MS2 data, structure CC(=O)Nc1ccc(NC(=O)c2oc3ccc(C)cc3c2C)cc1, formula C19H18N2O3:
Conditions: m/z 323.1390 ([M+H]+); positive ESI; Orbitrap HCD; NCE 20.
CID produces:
147.080	7
173.060	16
177.066	3
202.075	17
323.139	100
